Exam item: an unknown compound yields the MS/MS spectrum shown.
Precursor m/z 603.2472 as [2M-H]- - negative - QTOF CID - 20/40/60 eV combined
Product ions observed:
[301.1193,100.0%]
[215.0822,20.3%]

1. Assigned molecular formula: C16H18N2O4
2. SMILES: COc1ccc2cc(C(=O)NC(C)CC(=O)O)c(C)nc2c1
